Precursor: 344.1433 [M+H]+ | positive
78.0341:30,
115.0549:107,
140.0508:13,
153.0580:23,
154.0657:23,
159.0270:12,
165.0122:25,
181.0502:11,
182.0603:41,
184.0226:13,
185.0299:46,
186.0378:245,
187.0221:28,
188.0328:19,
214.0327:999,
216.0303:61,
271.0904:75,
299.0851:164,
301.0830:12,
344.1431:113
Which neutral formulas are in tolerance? C18H21N3O2S (+1.7 ppm), C10H17N9O5 (+2.2 ppm), C13H16F3N7O (-2.4 ppm), C20H19F2NO2 (-6.9 ppm), C16H20F3N3S (+8.8 ppm); 59 CHNOPSFCl formulas within 10 ppm. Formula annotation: C18H21N3O2S. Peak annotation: 299.0851 C16H15N2O2S+; 214.0327 C12H8NOS+; 186.0378 C11H8NS+. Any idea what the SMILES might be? c1ccccc1Sc1ncccc1C(=O)N(CC)CC(=O)NCC. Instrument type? Bruker timsTOF Pro 2. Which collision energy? 20/40/60 eV combined. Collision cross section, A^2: 182.2.
